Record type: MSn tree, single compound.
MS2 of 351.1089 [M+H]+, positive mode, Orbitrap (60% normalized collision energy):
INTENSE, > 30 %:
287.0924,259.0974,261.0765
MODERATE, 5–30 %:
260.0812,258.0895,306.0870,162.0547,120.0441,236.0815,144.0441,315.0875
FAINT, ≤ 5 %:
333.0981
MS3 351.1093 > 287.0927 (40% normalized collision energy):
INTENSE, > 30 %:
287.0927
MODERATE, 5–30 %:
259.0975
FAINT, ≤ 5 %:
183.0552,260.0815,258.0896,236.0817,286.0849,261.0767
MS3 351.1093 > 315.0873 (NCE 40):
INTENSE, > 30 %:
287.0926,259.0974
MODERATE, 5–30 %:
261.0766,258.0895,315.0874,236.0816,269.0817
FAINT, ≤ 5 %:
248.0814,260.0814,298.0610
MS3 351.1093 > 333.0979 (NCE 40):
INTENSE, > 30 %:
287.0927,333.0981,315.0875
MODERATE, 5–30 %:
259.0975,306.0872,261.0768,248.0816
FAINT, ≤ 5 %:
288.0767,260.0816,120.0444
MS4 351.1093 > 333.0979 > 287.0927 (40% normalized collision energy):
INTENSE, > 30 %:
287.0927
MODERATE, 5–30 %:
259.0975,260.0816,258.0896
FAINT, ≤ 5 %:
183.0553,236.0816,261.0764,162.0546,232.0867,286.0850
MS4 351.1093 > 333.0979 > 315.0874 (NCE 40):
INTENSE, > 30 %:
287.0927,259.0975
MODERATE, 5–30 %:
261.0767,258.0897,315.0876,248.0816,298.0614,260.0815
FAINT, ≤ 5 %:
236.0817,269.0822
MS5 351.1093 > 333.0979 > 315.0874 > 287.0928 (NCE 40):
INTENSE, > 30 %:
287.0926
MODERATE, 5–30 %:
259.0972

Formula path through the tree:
C18H15N4O4+ -(CH4O3)-> C17H11N4O+
C18H15N4O4+ -(H4O2)-> C18H11N4O2+
C18H15N4O4+ -(H2O)-> C18H13N4O3+ -(CH2O2)-> C17H11N4O+
C18H15N4O4+ -(H2O)-> C18H13N4O3+ -(H2O)-> C18H11N4O2+ -(CO)-> C17H11N4O+
From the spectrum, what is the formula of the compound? C18H14N4O4
Any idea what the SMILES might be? O=C(O)c1cccc(Nc2nccc(Nc3ccccc3C(=O)O)n2)c1
State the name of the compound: Bisanilinopyrimidine, 3q
